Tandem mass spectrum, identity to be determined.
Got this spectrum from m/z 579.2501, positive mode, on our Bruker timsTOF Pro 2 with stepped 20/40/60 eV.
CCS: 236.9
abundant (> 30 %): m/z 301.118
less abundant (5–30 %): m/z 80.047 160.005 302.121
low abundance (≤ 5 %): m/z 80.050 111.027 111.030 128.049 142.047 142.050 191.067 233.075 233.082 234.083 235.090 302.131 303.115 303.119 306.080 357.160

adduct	[2M+Na]+
formula	C11H22N2O4S
smiles	CCC1CCN(S(=O)(=O)N(C)C(C)C(=O)O)CC1
